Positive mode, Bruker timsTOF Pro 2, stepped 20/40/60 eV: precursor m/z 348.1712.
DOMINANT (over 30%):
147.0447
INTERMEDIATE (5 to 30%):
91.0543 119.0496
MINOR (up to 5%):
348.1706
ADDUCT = [M+H]+
NEUTRAL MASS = 347.1634
FORMULA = C21H21N3O2
FRAGMENTS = 147.0447 C9H7O2+; 119.0496 C8H7O+; 91.0543 C7H7+
GROUPS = amide; aniline nitrogen; nitrile; benzene ring
SMILES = N#Cc1ccccc1N1CCCN(C(=O)c2ccc3c(c2)CCO3)CC1
NAME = 2-[4-(2,3-dihydro-1-benzofuran-5-carbonyl)-1,4-diazepan-1-yl]benzonitrile
